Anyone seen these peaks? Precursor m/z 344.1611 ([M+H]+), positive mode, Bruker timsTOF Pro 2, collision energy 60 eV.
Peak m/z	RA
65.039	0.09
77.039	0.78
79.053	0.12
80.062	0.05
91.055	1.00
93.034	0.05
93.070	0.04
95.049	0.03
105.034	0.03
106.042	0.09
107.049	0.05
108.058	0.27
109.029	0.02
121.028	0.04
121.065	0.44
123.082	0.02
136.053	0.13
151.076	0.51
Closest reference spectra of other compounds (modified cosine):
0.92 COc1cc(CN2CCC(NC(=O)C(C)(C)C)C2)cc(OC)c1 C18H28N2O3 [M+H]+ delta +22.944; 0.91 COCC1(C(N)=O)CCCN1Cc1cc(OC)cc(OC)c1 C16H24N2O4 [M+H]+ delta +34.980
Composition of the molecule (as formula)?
C18H21N3O4
Annotated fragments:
151.076 C9H11O2+; 121.065 C8H9O+; 91.055 C7H7+; 79.053 C6H7+; 77.039 C6H5+
Do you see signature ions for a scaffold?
91.055 = benzyl/tropylium; 77.039 = phenyl
Ring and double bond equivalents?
10
Detected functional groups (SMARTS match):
amide, methoxy, benzene ring, pyrimidine
Best-matching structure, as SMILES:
COc1cc(CN(C)C(=O)c2cc(=O)[nH]c(C3CC3)n2)cc(OC)c1
